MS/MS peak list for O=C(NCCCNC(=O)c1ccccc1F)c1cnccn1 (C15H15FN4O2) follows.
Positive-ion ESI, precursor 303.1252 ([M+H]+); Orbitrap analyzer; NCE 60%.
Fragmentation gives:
# >30%
123.024
# 5-30%
97.039	125.034	136.050
# <5%
113.039	164.081	180.082
